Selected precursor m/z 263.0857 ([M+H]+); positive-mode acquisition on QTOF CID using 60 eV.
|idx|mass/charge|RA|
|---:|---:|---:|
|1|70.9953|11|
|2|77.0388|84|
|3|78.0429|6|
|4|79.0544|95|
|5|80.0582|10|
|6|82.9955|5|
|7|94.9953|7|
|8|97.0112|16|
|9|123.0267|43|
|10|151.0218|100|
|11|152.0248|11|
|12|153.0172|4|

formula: C13H14N2O2S
precursor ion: C13H15N2O2S+
fragments: 123.0267 C7H7S+, 97.0112 C5H5S+, 94.9953 C5H3S+
smiles: c1c(-c2nc(C3CCOC3)no2)sc2c1CCC2
